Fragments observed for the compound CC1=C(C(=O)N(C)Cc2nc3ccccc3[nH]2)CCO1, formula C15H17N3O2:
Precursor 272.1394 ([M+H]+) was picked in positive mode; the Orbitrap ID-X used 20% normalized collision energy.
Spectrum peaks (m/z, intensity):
strong (>30%): 111.044 [C6H7O2+]
medium (5-30%): 162.103 [C9H12N3+] 178.086 226.134 [C14H16N3+] 272.140 [C15H18N3O2+]
weak (<5%): 95.060
